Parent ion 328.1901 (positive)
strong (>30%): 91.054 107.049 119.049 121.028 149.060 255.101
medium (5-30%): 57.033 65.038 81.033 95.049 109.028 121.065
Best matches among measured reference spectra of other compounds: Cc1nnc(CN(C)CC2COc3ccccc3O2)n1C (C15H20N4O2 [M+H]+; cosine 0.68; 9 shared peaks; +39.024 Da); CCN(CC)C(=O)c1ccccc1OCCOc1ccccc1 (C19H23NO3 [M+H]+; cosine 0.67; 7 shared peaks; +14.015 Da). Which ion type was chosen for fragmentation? [M+H]+. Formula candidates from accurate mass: C18H27F2NS (-1.2 ppm), C20H25NO3 (-1.9 ppm), C11H27FN5O3P (-2.2 ppm); 16 CHNOPSFCl formulas within 5 ppm. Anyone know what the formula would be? C20H25NO3. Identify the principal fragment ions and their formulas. 255.101 C16H15O3+, 149.060 C9H9O2+, 121.028 C7H5O2+, 119.049 C8H7O+, 109.028 C6H5O2+, 107.049 C7H7O+, 91.054 C7H7+, 65.038 C5H5+. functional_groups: secondary amine; benzene ring. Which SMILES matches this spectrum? CC(C)(C)NCc1ccc(OCC2COc3ccccc3O2)cc1. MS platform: Orbitrap ID-X, MSn scans merged into one pseudo-MS2. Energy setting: merged NCE 15/20/40/60.
